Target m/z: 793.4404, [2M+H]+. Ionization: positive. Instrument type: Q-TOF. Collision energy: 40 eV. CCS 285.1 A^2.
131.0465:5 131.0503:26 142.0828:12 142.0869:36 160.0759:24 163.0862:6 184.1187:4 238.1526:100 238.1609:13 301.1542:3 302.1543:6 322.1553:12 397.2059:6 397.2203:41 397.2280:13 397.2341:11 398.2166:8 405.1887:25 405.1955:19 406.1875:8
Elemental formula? C22H28N4O3. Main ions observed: 160.0759 C10H10NO+, 142.0869 C7H12NO2+, 131.0503 C9H7O+. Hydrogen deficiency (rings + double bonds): 11. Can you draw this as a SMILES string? COCCN1C(=O)CC(CNCc2cc3ccccc3o2)C1c1cnn(C)c1C.
